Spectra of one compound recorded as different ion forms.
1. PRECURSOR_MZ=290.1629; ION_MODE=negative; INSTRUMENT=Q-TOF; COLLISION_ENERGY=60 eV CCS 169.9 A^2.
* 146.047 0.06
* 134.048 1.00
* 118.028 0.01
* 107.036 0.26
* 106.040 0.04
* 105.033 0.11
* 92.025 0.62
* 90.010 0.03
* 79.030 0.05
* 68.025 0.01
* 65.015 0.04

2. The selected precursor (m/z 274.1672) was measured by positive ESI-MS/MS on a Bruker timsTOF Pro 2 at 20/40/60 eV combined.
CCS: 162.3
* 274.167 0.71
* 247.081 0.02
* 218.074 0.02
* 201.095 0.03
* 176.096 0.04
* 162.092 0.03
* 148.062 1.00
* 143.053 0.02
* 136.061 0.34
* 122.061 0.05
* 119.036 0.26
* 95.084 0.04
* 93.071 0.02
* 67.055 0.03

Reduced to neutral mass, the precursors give 291.1702 from 290.1629 as [M-H]-; 291.1705 from 274.1672 as [M+H-H2O]+.
What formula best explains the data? C14H21N5O2. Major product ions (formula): from the [M-H]- precursor, 146.047 C6H4N5-, 134.048 C5H4N5-. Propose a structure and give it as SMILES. CC(C)(CNc1ncnc2[nH]ncc12)C1(O)CCOCC1.
